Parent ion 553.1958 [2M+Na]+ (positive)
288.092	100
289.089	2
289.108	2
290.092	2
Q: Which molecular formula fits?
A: C13H13F2N3O
Q: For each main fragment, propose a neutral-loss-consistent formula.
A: 288.092 C13H13F2N3NaO+
Q: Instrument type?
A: Bruker timsTOF Pro 2
Q: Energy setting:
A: 20 eV
Q: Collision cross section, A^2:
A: 230.5
